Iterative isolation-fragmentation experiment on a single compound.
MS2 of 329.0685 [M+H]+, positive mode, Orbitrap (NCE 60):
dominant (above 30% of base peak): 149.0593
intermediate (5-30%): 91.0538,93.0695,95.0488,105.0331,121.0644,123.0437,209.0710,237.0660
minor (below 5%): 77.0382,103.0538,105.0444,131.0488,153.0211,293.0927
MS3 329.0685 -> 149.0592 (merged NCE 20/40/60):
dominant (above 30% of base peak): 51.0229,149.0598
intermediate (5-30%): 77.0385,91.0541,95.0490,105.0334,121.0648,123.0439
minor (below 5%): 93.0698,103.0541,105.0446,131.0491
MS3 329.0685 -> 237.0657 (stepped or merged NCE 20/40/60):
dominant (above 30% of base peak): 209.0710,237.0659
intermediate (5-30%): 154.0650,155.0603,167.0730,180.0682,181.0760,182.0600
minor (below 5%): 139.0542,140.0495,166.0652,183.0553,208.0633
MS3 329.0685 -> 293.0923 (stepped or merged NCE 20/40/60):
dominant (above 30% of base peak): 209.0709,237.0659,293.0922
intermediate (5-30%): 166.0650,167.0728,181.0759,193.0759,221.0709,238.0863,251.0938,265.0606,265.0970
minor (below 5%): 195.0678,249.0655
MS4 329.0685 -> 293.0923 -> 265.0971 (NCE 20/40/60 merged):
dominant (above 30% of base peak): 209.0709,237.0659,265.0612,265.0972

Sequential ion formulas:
C17H14ClN2O3+ -(C8H5ClN2O)-> C9H9O2+
C17H14ClN2O3+ -(C3H5ClO)-> C14H9N2O2+
C17H14ClN2O3+ -(ClH)-> C17H13N2O3+ -(CO)-> C16H13N2O2+
1. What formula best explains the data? C17H13ClN2O3
2. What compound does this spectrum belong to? 2-(2-chloro-1H-benzimidazol-1-yl)-1-(2,3-dihydro-1,4-benzodioxin-6-yl)ethanone
3. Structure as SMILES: O=C(Cn1c(Cl)nc2ccccc21)c1ccc2c(c1)OCCO2
